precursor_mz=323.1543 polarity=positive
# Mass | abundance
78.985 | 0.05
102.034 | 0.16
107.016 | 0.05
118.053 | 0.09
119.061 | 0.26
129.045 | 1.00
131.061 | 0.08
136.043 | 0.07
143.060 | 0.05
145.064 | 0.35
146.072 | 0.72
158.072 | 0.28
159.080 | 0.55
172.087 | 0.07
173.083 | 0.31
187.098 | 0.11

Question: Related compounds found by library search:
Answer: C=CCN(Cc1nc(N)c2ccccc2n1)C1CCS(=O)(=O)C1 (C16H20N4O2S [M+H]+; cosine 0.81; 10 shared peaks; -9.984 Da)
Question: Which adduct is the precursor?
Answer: [M+H]+
Question: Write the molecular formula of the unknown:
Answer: C15H22N4O2S
Question: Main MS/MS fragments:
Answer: 187.098 C10H11N4+; 173.083 C9H9N4+; 158.072 C9H8N3+; 146.072 C8H8N3+; 129.045 C8H5N2+
Question: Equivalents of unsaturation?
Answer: 7
Question: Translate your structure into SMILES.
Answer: CC(C)N(CCS(C)(=O)=O)Cc1nc(N)c2ccccc2n1
Question: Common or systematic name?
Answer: 2-{[(2-methanesulfonylethyl)(propan-2-yl)amino]methyl}quinazolin-4-amine
Question: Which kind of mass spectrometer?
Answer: Bruker timsTOF Pro 2
Question: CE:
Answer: 60 eV
Question: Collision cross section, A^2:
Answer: 171.1
